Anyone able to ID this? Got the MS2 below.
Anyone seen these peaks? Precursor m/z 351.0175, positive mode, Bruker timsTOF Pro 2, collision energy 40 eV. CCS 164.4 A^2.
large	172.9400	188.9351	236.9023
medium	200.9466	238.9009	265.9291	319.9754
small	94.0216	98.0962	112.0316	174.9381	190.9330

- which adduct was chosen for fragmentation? [M+H]+
- Which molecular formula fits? C12H16BrFN2O2S
- SMILES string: CNC1CCCN(S(=O)(=O)c2ccc(F)cc2Br)C1
